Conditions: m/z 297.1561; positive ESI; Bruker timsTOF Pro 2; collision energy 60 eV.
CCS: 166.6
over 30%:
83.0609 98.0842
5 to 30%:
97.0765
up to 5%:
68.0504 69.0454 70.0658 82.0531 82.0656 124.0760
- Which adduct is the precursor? [M+H]+
- What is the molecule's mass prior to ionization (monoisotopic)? 296.1485
- Molecular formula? C13H20N4O4
- Fragmentation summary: 98.0842 C5H10N2+, 97.0765 C5H9N2+, 83.0609 C4H7N2+, 70.0658 C4H8N+
- 2D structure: o1nc(C)nc1CN1CCN(C2(C(=O)O)CCOC2)CC1
